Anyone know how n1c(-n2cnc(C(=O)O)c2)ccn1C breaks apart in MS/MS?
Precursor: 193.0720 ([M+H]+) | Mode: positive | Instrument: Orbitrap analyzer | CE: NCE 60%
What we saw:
42.034 68
52.018 43
54.034 85
67.029 54
79.029 67
81.044 142
93.044 44
106.040 101
108.055 999
120.055 141
126.066 41
193.072 171
